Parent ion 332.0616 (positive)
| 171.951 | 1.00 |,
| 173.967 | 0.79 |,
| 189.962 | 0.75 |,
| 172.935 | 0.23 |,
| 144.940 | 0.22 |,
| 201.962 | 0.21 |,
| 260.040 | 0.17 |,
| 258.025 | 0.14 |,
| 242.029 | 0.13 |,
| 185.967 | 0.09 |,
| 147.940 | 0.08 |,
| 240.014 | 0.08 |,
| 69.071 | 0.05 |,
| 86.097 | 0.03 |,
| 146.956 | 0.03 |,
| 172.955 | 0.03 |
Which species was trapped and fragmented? [M+H]+
What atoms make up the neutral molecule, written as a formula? C12H18BrN3O3
Assigned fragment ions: 189.962 C4H5BrN3O+, 173.967 C4H5BrN3+, 171.951 C4H3BrN3+
Propose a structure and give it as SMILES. CCOC(=O)c1ncc(Br)c(NCC(C)(C)CO)n1
MS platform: Bruker timsTOF Pro 2
Collision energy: 40 eV
Collision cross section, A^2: 166.6
